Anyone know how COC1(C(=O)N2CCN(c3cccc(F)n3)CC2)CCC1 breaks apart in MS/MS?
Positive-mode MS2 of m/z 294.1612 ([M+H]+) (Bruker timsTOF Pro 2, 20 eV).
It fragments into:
MAJOR (30-100%) at m/z 85.066, 182.109, 262.136, 294.162.
MODERATE (5-30%) at m/z 165.083, 234.140.
MINOR (0-5%) at m/z 124.076, 139.068, 166.078, 180.094, 192.094.
CCS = 163.0
